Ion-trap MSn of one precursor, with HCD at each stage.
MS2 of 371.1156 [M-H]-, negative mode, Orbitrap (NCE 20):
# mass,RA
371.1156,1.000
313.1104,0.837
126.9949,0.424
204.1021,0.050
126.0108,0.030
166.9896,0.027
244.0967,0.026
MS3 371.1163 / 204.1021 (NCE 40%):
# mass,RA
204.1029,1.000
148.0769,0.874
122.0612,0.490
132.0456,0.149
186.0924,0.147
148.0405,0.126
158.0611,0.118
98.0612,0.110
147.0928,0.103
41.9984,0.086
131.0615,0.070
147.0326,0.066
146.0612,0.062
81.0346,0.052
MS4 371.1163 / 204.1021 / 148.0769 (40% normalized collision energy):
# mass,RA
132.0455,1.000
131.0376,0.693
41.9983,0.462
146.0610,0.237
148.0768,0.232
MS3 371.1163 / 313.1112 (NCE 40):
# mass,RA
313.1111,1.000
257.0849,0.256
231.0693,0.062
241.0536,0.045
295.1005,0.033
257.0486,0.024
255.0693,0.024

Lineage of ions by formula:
C20H20ClN2O3-, minus C8H6ClNO gives C12H14NO2-, minus C3H4O gives C9H10NO-
C20H20ClN2O3-, minus C2H2O2 gives C18H18ClN2O-
Neutral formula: C20H21ClN2O3. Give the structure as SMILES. Cc1ccc(NC(=O)COc2ccc(Cl)cc2)cc1N1CCCCC1=O.
